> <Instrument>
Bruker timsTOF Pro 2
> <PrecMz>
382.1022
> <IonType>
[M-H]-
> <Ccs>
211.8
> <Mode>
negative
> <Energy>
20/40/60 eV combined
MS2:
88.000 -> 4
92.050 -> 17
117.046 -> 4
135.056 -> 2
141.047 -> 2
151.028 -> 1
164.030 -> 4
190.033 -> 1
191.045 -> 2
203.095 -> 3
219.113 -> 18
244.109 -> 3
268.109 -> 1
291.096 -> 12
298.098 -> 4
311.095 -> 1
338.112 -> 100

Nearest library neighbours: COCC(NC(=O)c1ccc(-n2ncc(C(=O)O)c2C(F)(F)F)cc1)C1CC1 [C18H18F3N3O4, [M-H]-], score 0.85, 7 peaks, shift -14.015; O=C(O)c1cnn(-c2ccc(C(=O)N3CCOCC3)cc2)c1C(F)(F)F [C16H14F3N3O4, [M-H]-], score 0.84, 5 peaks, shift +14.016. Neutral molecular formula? C17H16F3N3O4. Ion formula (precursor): C17H15F3N3O4-. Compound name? 1-{4-[(oxan-4-yl)carbamoyl]phenyl}-5-(trifluoromethyl)-1H-pyrazole-4-carboxylic acid. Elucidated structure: O=C(NC1CCOCC1)c1ccc(-n2ncc(C(=O)O)c2C(F)(F)F)cc1.
